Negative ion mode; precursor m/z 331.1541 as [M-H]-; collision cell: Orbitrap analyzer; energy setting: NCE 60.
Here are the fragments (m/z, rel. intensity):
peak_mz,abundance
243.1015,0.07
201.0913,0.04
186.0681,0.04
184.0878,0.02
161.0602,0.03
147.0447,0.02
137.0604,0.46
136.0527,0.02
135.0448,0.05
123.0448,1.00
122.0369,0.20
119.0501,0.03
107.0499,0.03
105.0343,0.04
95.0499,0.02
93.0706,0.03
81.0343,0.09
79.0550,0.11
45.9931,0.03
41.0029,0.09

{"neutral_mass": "332.1624", "precursor_ion": "C19H23O5-", "fragments": "137.0604 C8H9O2-, 123.0448 C7H7O2-, 122.0369 C7H6O2-, 79.0550 C6H7-, 41.0029 C2HO-", "formula": "C19H24O5", "rdbe": "8", "class": "Benzenoids > Benzene and substituted derivatives > Diphenylethers", "groups": "phenol, alcohol, benzene ring", "smiles": "Cc1cc(O)cc(Oc2cc(C)c(CC(O)C(C)(C)O)c(O)c2)c1", "name": "1-[2-hydroxy-4-(3-hydroxy-5-methylphenoxy)-6-methylphenyl]-3-methylbutane-2,3-diol"}
